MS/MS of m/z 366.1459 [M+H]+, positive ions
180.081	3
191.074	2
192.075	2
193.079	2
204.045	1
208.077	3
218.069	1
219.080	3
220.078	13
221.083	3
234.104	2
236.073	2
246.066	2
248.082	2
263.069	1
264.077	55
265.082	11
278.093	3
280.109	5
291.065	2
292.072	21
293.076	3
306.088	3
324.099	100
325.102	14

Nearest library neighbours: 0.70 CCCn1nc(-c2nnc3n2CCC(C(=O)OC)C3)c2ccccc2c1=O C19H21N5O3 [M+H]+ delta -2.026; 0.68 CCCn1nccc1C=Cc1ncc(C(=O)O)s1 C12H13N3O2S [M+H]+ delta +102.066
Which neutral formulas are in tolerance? C20H19N3O4 (+2.9 ppm), C18H16FN7O (-3.9 ppm), C12H21ClF5N5 (-5.3 ppm), C17H23N3O4S (-6.3 ppm), C14H24FN3O5S (-9.4 ppm); 85 CHNOPSFCl formulas within 10 ppm
Give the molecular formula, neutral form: C20H19N3O4
Parent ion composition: C20H20N3O4+
Top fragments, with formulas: 324.099 C17H14N3O4+, 306.088 C17H12N3O3+, 292.072 C16H10N3O3+, 280.109 C16H14N3O2+, 278.093 C16H12N3O2+, 264.077 C15H10N3O2+
What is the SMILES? CC(C)n1ncc2c(C(=O)O)cc(C=Cc3ccc(C(=O)OC)cc3)nc21
MS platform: Bruker timsTOF Pro 2
CE: 40 eV
Collision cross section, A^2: 199.4
